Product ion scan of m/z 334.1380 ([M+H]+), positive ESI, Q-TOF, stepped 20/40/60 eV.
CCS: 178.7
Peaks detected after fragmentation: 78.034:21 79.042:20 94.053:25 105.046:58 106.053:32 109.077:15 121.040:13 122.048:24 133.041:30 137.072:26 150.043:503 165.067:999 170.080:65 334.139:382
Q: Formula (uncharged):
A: C14H18F3N3O3
Q: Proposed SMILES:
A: COc1ncc(C)cc1NC(=O)N1CCC(O)(C(F)(F)F)CC1
